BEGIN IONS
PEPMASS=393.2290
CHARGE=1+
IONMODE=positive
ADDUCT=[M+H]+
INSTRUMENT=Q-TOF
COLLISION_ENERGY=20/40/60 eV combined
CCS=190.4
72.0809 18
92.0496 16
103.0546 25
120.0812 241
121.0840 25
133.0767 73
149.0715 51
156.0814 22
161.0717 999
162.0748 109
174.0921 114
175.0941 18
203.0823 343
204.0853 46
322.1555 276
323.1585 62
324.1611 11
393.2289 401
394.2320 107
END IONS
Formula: C23H28N4O2. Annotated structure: Cn1c(=O)n(CCC(=O)NCC(c2ccccc2)N2CCCC2)c2ccccc21.
